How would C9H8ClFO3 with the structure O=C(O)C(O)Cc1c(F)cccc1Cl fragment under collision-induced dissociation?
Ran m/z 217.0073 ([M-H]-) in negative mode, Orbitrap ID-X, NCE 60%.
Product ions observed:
44.9977;27 <CHO2->,
72.9926;100 <C2HO3->,
128.9906;6 <C6H3ClF->,
141.0107;12,
150.9950;4 <C8H4ClO->
